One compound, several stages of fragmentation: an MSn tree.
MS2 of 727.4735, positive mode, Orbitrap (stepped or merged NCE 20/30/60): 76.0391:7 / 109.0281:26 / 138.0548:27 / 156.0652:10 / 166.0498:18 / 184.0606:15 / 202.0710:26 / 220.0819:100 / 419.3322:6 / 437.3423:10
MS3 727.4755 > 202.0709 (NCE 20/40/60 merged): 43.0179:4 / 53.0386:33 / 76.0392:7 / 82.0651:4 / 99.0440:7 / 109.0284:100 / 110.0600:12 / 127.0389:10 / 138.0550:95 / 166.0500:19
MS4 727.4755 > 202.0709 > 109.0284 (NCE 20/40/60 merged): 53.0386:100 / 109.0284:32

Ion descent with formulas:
C38H67N2O11+ -(C30H55NO6)-> C8H12NO5+ -(C2H7NO3)-> C6H5O2+
Which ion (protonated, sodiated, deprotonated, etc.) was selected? [M+NH4]+
Predicted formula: C38H63NO11
Biosynthetic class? Terpenoids / Triterpenoids / Lanostane, Tirucallane and Euphane triterpenoids
Any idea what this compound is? Fasciculic acid C
Proposed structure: CC(O)(CC(=O)NCC(=O)O)CC(=O)OC1C(O)CC2(C)C3=C(CCC2C1(C)C)C1(C)CCC(C(CO)CCC(O)C(C)(C)O)C1(C)C(O)C3
Which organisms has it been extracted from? Hypholoma fasciculare
